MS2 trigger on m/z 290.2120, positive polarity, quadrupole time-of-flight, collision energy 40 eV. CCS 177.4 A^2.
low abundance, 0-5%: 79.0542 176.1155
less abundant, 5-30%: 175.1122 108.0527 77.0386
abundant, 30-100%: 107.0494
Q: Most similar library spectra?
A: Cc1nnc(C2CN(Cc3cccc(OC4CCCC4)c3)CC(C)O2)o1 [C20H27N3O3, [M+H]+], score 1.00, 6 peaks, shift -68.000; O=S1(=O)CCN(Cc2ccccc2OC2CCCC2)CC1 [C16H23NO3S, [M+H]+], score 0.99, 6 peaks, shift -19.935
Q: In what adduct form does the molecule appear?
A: [M+H]+
Q: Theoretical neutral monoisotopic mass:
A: 289.2042
Q: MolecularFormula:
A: C18H27NO2
Q: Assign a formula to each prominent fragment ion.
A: 175.1122 C12H15O+, 107.0494 C7H7O+, 79.0542 C6H7+, 77.0386 C6H5+
Q: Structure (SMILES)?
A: C1(Oc2cccc(CN3CCCC3(C)CO)c2)CCCC1
